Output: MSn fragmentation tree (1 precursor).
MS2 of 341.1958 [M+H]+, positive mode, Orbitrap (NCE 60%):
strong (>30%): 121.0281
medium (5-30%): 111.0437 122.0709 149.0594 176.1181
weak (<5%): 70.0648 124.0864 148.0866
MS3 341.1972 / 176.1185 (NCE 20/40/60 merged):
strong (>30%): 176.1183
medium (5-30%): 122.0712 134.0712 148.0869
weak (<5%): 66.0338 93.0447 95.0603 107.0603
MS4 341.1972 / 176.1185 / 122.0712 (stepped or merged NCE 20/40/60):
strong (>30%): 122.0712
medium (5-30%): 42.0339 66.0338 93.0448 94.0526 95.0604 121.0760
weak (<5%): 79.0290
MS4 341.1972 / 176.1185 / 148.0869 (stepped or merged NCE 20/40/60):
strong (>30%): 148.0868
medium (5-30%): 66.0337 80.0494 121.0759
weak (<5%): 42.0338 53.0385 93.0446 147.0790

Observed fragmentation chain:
C19H25N4O2+, minus C9H11NO2 gives C10H14N3+, minus C4H6 gives C6H8N3+
C19H25N4O2+, minus C9H11NO2 gives C10H14N3+, minus C2H4 gives C8H10N3+
{"formula": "C19H24N4O2", "smiles": "CCOc1ccc(C(=O)NC2CCCN(c3ccc(C)nn3)C2)cc1"}
